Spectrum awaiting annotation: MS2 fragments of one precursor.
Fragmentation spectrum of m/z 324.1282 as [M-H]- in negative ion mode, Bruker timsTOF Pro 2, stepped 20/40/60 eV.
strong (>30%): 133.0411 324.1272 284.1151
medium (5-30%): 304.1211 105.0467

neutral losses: FH (hydrogen fluoride) to 304.1211
formula: C14H17F2N5O2
smiles: CN(Cc1cnn(C)c1)C(=O)Nc1cccc(OCC(F)F)n1
